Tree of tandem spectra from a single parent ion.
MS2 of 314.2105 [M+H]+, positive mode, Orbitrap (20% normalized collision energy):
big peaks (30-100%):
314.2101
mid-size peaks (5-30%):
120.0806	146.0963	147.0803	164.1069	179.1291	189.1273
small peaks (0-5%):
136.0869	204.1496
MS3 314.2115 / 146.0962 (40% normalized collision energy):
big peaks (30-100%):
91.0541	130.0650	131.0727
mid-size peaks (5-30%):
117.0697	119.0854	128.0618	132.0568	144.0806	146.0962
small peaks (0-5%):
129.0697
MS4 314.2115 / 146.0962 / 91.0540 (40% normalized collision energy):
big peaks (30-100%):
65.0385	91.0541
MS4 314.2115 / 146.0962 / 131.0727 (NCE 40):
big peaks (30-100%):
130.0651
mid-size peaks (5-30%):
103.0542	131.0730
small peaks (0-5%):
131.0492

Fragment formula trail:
C20H28NO2+, minus C10H16O2 gives C10H12N+, minus C3H5N gives C7H7+
C20H28NO2+, minus C10H16O2 gives C10H12N+, minus CH3 gives C9H9N+
Molecular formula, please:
C20H27NO2
Can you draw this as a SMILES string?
C(Nc1ccc(C)cc1)C(O)COc1cc(C)ccc1C(C)C
